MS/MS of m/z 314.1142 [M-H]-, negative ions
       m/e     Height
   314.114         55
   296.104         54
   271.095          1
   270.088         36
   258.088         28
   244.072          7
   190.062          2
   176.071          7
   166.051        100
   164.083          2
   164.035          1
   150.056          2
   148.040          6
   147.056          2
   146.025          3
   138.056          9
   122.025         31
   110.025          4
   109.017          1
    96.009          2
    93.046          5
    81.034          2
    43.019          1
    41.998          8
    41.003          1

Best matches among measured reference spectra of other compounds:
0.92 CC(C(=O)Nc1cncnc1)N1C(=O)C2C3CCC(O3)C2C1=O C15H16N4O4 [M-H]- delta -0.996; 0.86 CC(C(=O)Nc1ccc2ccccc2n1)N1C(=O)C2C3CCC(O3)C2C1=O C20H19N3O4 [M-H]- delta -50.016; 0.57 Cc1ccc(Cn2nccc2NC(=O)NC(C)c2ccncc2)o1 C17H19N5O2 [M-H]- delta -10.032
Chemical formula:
C16H17N3O4
What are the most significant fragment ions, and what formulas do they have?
296.104 C16H14N3O3-, 270.088 C14H12N3O3-, 166.051 C8H8NO3-
Which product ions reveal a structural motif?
41.998 = cyanate
What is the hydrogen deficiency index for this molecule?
10
Predicted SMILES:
C12CCC(O1)C1C(=O)N(C(C)C(=O)Nc3ccncc3)C(=O)C21
Which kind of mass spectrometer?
Orbitrap ID-X
Collision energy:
merged NCE 20/30/60
